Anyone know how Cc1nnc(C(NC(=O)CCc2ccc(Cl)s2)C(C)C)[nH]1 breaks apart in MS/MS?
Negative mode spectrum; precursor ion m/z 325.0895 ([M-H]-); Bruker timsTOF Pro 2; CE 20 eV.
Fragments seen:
S 30-100%: 325.091 [C14H18ClN4OS-]	109.013 [C6H5S-]	289.113 [C14H17N4OS-]	153.114 [C7H13N4-]	152.017 [C7H6NOS-] | M 5-30%: 136.087 [C7H10N3-] | W 0-5%: 231.124	187.993
